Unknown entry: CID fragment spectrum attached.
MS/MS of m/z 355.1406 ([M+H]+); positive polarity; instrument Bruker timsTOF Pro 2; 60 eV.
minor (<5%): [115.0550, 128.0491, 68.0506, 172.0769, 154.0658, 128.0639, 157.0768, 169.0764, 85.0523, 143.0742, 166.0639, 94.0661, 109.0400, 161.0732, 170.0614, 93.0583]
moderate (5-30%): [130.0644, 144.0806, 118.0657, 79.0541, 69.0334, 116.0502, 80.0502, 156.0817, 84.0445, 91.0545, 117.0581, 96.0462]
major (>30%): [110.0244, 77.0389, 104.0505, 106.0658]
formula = C18H18N4O4
smiles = c1(OC2COCC2NC(=O)c2nocc2C)cnn(-c2ccccc2)c1
name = 4-methyl-N-[(3S,4S)-4-[(1-phenyl-1H-pyrazol-4-yl)oxy]oxolan-3-yl]-1,2-oxazole-3-carboxamide
